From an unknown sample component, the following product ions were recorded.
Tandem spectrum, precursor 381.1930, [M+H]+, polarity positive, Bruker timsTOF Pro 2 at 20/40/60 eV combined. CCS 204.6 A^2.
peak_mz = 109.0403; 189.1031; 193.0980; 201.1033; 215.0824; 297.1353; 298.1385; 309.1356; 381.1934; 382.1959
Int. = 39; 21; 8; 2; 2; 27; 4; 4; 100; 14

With [M+H]+ as the ion type, we get M = 381.1930 - 1.0073 = 380.1857.
Within 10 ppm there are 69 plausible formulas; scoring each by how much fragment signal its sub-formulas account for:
C21H24N4O3 +2.3 ppm, 85%
C11H22F2N10O3 +3.4 ppm, 68%
C16H25ClN8O +4.6 ppm, 85%
C15H25N8O2P +5.0 ppm, 85%
C16H33ClN4S2 +5.8 ppm, 77%
Tied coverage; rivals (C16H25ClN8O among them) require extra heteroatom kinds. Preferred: C21H24N4O3, +2.3 ppm, RDBE 12.
What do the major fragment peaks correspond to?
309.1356 C17H17N4O2+, loss of C4H8O
297.1353 C16H17N4O2+, loss of C5H8O
193.0980 C10H13N2O2+, loss of C11H12N2O
189.1031 C11H13N2O+, loss of C10H12N2O2
109.0403 C5H5N2O+, loss of C16H20N2O2
Annotation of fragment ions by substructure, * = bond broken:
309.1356 *C(*)n1ncc(C(=O)Nc2cc(-c3nc(C)co3)ccc2C)c1C
297.1353 *n1ncc(C(=O)Nc2cc(-c3nc(C)co3)ccc2C)c1C
193.0980 *C(=O)c1cnn(C2CCOCC2)c1C
189.1031 *Nc1cc(-c2nc(C)co2)ccc1C
Annotated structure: 5-methyl-N-[2-methyl-5-(4-methyl-1,3-oxazol-2-yl)phenyl]-1-(oxan-4-yl)-1H-pyrazole-4-carboxamide (C21H24N4O3), Cc1coc(-c2ccc(C)c(NC(=O)c3cnn(C4CCOCC4)c3C)c2)n1
